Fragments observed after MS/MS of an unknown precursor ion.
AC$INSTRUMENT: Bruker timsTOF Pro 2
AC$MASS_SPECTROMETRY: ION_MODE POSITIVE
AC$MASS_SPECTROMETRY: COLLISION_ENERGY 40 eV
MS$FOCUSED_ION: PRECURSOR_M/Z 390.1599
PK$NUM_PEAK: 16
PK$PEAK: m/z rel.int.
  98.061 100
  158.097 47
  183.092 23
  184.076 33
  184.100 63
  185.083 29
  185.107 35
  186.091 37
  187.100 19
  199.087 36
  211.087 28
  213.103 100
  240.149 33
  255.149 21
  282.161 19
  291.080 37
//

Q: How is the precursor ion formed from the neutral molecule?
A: [M+H]+
Q: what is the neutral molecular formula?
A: C18H23N5O3S
Q: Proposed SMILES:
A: Cc1c(C(=O)N2CCCC2)nnn1-c1cccc2c1CCN(S(C)(=O)=O)C2
Q: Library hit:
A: 2-methanesulfonyl-5-[5-methyl-4-(pyrrolidine-1-carbonyl)-1H-1,2,3-triazol-1-yl]-1,2,3,4-tetrahydroisoquinoline
